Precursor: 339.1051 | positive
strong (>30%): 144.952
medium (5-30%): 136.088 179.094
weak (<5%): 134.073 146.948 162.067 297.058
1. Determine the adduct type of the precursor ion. [M+H]+
2. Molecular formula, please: C15H19ClN4OS
3. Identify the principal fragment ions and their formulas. 297.058 C12H14ClN4OS+, 144.952 C5H2ClOS+, 136.088 C7H10N3+
4. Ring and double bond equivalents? 8
5. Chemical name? 1-(3-chlorothiophene-2-carbonyl)-3-[4-(propan-2-yl)-4H-1,2,4-triazol-3-yl]piperidine
6. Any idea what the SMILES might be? CC(C)n1cnnc1C1CCCN(C(=O)c2sccc2Cl)C1
7. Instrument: Bruker timsTOF Pro 2
8. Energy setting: 40 eV
9. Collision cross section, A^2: 175.0
